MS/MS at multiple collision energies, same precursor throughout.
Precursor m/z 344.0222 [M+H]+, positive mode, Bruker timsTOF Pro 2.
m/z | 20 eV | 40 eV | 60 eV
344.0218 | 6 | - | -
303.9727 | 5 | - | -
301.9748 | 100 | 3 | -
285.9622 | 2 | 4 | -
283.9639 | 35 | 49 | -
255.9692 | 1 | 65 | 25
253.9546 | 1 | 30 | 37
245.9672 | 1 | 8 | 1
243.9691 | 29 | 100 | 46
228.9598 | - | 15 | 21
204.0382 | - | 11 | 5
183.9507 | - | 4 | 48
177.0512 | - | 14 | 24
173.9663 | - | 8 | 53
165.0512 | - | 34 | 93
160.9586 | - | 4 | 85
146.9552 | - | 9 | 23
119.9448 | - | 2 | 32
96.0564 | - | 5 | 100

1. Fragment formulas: 301.9748 C7H8BrF3N3O2+; 283.9639 C7H6BrF3N3O+; 255.9692 C6H6BrF3N3+; 253.9546 C6H4BrF3N3+; 243.9691 C5H6BrF3N3+; 228.9598 C7H6BrN2O2+; 204.0382 C7H5F3N3O+; 183.9507 C5H3BrN3+
2. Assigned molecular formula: C10H13BrF3N3O2
3. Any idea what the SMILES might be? CC(C)OCC(=O)Nc1nn(CC(F)(F)F)cc1Br
